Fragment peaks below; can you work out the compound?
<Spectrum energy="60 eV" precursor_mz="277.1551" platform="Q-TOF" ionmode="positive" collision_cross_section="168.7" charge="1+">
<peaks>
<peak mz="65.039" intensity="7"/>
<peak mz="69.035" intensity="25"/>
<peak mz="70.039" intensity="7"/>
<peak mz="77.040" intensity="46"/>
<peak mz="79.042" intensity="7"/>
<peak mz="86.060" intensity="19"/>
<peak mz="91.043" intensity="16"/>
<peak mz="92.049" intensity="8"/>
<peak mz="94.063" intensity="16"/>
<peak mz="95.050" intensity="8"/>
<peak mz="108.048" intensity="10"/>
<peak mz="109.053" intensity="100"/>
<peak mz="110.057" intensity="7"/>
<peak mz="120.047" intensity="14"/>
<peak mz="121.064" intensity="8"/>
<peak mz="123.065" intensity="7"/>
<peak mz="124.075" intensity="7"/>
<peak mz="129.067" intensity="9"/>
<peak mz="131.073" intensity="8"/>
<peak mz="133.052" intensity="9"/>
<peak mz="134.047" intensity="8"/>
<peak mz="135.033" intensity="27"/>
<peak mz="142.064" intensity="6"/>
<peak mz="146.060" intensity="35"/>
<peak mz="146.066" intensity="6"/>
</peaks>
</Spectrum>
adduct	[M+H]+
formula	C15H20N2O3
rdbe	7
name	4-(cyclopropylformamido)-N-(2-methoxyphenyl)butanamide
smiles	COc1ccccc1NC(=O)CCCNC(=O)C1CC1
